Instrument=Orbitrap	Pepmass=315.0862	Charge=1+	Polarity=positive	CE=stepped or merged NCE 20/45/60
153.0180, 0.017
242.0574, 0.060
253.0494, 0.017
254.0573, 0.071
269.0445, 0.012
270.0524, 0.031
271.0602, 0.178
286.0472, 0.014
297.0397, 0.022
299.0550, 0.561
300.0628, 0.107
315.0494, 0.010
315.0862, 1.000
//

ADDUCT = [M+H]+
NEUTRAL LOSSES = CH3 (a methyl radical) to 300.0628
FORMULA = C17H14O6
RDBE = 11
CLASS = Phenylpropanoids and polyketides > Flavonoids
NP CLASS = Shikimates and Phenylpropanoids / Flavonoids / Flavones
SMILES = COc1cc(O)c2c(=O)cc(-c3ccc(O)c(OC)c3)oc2c1
NAME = Velutin
REPORTED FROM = Lethedon tannensis, Artemisia gmelinii, Vernonanthura nudiflora, among others
